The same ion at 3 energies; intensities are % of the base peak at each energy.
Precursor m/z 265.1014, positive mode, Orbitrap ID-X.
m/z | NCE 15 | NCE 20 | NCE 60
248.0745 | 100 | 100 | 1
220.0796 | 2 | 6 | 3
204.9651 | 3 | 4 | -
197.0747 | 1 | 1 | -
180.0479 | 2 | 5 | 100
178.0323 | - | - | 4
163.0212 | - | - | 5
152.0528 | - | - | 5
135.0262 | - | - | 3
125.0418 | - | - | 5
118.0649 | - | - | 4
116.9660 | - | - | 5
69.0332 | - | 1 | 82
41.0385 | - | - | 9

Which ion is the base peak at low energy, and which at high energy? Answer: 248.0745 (C13H14NO2S+) and 180.0479 (C9H10NOS+), respectively.
Q: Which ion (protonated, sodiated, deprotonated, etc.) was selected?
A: [M+H]+
Q: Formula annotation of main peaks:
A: 248.0745 C13H14NO2S+, 180.0479 C9H10NOS+, 69.0332 C4H5O+
Q: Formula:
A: C13H16N2O2S
Q: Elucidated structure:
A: NC(=O)c1c(NC(=O)C2CC2)sc2c1CCCC2
